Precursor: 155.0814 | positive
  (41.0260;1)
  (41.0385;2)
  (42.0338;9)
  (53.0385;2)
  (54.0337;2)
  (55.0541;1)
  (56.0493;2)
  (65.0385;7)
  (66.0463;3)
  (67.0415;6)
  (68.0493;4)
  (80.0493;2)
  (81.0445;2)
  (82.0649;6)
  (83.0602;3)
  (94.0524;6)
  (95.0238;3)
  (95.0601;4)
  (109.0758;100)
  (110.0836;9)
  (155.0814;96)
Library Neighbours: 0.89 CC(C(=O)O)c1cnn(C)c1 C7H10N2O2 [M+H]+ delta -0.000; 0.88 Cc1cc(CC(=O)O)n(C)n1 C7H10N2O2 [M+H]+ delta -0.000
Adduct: [M+H]+
Neutral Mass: 154.0742
Formula: C7H10N2O2
Fragments: 110.0836 C6H10N2+; 109.0758 C6H9N2+; 95.0601 C5H7N2+; 95.0238 C4H3N2O+; 94.0524 C5H6N2+
Neutral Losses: CH2O2 (formic acid (or H2O + CO)) to 109.0758
Groups: carboxylic acid, pyrazole
Smiles: CC(C(=O)O)c1ccnn1C
Instrument: Orbitrap ID-X, MSn scans merged into one pseudo-MS2
Collision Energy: merged NCE 20/30/40/60
